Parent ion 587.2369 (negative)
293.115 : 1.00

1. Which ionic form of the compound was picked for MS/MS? [2M-H]-
2. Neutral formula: C15H14N6O
3. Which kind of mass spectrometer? Bruker timsTOF Pro 2
4. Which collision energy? 20 eV
5. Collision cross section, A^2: 237.6
